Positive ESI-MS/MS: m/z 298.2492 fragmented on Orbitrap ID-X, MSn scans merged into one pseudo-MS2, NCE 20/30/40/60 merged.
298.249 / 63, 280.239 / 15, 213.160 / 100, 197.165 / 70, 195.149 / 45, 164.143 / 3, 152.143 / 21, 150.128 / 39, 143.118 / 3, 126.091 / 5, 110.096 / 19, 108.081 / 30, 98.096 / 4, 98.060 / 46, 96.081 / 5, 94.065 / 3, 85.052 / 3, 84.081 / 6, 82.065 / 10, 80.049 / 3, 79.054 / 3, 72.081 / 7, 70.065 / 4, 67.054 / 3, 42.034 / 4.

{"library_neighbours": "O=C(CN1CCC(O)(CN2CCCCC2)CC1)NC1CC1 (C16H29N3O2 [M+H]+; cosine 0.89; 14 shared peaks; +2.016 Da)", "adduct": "[M+H]+", "neutral_mass": "297.2416", "formula": "C16H31N3O2", "fragments": "213.160 C11H21N2O2+; 197.165 C11H21N2O+; 195.149 C11H19N2O+; 152.143 C10H18N+; 150.128 C10H16N+; 110.096 C7H12N+; 108.081 C7H10N+; 98.060 C5H8NO+", "neutral_losses": "C5H11N (piperidine) to 213.160", "smiles": "CC(C)NC(=O)CN1CCC(O)(CN2CCCCC2)CC1"}
